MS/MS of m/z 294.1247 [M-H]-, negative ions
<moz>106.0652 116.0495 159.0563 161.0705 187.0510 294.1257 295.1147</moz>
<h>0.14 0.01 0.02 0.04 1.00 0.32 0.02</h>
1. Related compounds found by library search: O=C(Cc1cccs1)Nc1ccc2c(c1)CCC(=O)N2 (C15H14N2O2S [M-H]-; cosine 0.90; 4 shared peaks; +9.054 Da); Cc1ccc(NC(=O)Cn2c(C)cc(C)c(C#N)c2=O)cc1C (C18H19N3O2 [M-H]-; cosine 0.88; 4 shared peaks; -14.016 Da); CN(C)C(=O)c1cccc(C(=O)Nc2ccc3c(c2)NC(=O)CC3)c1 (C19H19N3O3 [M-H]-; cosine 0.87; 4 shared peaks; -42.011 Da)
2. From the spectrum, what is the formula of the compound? C17H17N3O2
3. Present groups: amide, lactam, benzene ring, pyridine
4. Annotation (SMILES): CC(C(=O)Nc1ccc2c(c1)NC(=O)CC2)c1cccnc1
5. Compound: N-(2-oxo-1,2,3,4-tetrahydroquinolin-7-yl)-2-(pyridin-3-yl)propanamide
6. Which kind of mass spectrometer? Bruker timsTOF Pro 2
7. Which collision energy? stepped 20/40/60 eV
8. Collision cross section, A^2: 199.8
